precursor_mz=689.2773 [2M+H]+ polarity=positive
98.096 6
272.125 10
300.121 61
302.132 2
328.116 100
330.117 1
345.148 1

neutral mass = 344.1348
formula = C16H19F3N2O3
fragments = 300.121 C15H17F3NO2+, 98.096 C6H12N+
smiles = CN(C(=O)COc1cccc(C(F)(F)F)c1)C1(C(N)=O)CCCC1
instrument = Bruker timsTOF Pro 2
collision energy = stepped 20/40/60 eV
ccs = 236.5
